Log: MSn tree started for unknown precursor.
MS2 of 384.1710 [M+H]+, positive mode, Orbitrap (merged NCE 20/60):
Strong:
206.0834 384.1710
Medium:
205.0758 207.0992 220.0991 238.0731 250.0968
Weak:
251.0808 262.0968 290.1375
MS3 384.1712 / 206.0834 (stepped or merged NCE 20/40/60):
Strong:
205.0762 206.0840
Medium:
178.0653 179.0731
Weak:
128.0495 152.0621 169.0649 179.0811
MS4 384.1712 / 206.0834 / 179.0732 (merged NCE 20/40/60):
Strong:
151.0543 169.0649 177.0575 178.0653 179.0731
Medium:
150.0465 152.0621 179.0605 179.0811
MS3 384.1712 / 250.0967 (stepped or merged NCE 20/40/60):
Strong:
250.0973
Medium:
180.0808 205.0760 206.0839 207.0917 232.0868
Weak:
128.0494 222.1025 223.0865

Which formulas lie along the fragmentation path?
C24H22N3O2+, minus C10H12NO2 gives C14H10N2+, minus CHN gives C13H9N+
C24H22N3O2+, minus C9H10O gives C15H12N3O+
Question: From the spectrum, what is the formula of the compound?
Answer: C24H21N3O2
Question: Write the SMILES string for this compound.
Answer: c1(-c2ccncc2)cc(C(=O)NC(CO)Cc2ccccc2)c2ccccc2n1
